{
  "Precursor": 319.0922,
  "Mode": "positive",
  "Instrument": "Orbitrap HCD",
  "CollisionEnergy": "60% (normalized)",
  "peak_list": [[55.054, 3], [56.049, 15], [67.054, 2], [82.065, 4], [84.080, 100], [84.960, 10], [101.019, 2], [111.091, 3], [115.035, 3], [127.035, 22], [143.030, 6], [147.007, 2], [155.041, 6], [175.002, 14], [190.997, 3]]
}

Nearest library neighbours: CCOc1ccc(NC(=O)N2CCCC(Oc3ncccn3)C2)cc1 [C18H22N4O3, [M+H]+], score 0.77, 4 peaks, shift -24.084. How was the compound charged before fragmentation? [M+H]+. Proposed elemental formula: C13H16F2N2O3S. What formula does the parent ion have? C13H17F2N2O3S+. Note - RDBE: 6. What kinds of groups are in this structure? lactam; sulfonamide; benzene ring; aryl fluoride. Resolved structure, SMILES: Cc1cc(F)c(S(=O)(=O)NC2CCCCNC2=O)cc1F.
